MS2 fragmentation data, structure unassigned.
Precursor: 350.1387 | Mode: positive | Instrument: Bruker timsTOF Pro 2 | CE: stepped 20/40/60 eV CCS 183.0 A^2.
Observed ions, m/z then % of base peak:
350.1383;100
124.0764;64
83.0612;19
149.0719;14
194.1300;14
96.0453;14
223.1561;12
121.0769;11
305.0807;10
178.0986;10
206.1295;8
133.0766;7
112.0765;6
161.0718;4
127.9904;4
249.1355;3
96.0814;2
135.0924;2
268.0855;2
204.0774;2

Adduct [M+H]+ -> M = 350.1387 - 1.0073 = 349.1314 Da
72 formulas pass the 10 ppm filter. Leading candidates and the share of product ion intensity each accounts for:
C11H17F2N7O4 +1.2 ppm, 100%
C14H19N7O2S -1.9 ppm, 100%
C16H20ClN5O2 +2.5 ppm, 100%
C15H20N5O3P +3.0 ppm, 100%
Fragment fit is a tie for C16H20ClN5O2 and C11H17F2N7O4. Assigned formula C16H20ClN5O2 (+2.5 ppm, RDBE 9).
Taking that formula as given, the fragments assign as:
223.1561 C11H19N4O+, loss of C5H2ClNO
124.0764 C7H10NO+, loss of C9H11ClN4O
121.0769 C7H9N2+, loss of C9H12ClN3O2
96.0453 C5H6NO+, loss of C11H15ClN4O
83.0612 C4H7N2+, loss of C12H14ClN3O2
Observed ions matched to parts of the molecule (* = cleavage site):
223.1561 *NCC1CC(=O)N(CC)C1c1nccn1C
124.0764 *CC1CC(=O)N(CC)C1*
96.0453 *C(=O)c1cc(*)c[nH]1
83.0612 *c1nccn1C
Assigned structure CCN1C(=O)CC(CNC(=O)c2cc(Cl)c[nH]2)C1c1nccn1C; molecular formula C16H20ClN5O2.
